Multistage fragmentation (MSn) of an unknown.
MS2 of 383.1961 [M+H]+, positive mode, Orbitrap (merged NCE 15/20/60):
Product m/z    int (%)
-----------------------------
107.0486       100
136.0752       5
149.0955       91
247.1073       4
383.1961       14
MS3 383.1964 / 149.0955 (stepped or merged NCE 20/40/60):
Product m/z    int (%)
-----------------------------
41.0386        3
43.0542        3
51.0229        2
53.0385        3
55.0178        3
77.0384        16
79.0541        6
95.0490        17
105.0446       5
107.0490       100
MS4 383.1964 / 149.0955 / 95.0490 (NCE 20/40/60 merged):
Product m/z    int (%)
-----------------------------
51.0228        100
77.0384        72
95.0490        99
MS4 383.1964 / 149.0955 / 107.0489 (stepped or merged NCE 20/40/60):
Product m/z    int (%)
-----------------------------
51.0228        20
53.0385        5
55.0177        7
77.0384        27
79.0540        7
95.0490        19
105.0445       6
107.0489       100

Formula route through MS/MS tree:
C22H27N2O4+, minus C12H14N2O3 gives C10H13O+, minus C4H6 gives C6H7O+
C22H27N2O4+, minus C12H14N2O3 gives C10H13O+, minus C3H6 gives C7H7O+
formula	C22H26N2O4
smiles	CCCOc1ccc(CNC(=O)C2CC(=O)N(c3ccc(OC)cc3)C2)cc1
